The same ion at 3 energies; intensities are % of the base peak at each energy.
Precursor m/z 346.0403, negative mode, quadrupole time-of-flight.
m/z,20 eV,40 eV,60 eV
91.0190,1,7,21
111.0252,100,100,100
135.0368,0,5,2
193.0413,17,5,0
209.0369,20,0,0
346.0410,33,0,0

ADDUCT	[M-H]-
FRAGMENTS	111.0252 C6H4FO-, 91.0190 C6H3O-
FORMULA	C16H11ClFN3O3
SMILES	O=C(COc1ccc(F)cc1)Nc1nonc1-c1ccc(Cl)cc1
